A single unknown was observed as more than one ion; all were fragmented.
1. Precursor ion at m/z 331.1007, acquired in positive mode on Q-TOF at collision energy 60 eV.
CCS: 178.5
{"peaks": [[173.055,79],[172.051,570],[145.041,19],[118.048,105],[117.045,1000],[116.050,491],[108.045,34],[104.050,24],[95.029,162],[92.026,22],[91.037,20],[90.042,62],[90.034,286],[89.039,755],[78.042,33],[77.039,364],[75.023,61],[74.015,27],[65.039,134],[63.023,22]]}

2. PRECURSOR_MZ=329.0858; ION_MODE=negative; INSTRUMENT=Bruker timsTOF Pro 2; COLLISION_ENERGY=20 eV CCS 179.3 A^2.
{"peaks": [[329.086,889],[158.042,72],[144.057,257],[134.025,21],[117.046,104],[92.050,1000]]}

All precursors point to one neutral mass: 330.0934 from 331.1007 as [M+H]+, 330.0931 from 329.0858 as [M-H]-.
1. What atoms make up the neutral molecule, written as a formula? C16H12F2N4O2
2. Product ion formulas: from the [M-H]- precursor, 158.042 C7H6F2NO-, 144.057 C8H6N3-, 92.050 C6H6N-
3. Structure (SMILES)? O=C(Nc1ccc(OC(F)F)cc1)c1cnn(-c2ccccc2)n1
4. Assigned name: N-[4-(difluoromethoxy)phenyl]-2-phenyl-2H-1,2,3-triazole-4-carboxamide
